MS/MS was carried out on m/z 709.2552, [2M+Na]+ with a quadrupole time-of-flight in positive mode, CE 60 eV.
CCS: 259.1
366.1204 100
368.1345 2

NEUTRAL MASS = 343.1321
FORMULA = C21H17N3O2
PRECURSOR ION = C42H34N6NaO4+
RDBE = 15
